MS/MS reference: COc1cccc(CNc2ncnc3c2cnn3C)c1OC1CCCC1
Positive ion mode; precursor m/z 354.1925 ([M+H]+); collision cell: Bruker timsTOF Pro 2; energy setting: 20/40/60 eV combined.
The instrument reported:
91.055[5] (C7H7+);
94.042[7];
109.066[8] (C7H9O+);
122.037[12];
137.061[100] (C8H9O2+);
150.078[20] (C6H8N5+);
286.131[23] (C14H16N5O2+);
354.194[32] (C19H24N5O2+)
Collision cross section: 185.3
